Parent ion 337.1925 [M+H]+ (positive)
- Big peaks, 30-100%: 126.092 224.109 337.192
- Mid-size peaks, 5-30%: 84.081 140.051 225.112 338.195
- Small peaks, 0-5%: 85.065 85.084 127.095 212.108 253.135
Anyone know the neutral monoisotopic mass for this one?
336.1849
Which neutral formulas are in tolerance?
C18H25FN2O3 (+0.9 ppm), C11H25FN8OS (-1.1 ppm), C13H26ClFN6O (+3.4 ppm), C18H28N2O2S (-5.7 ppm), C13H28N4O4S (+6.2 ppm); 30 CHNOPSFCl formulas within 10 ppm
Empirical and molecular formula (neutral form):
C18H25FN2O3
Ion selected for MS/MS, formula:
C18H26FN2O3+
Annotated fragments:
224.109 C12H15FNO2+, 212.108 C11H15FNO2+, 140.051 C7H7FNO+, 126.092 C7H12NO+, 84.081 C5H10N+
Class-specific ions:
84.081 = tetrahydropyridinium (piperidine type)
Which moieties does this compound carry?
amide; aniline nitrogen; benzene ring; piperidine; aryl fluoride
Connectivity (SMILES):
CC(=O)N1CCC(Nc2cc(F)ccc2OCC2CCCO2)CC1
MS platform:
Bruker timsTOF Pro 2
Which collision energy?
20 eV
Collision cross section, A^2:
174.0
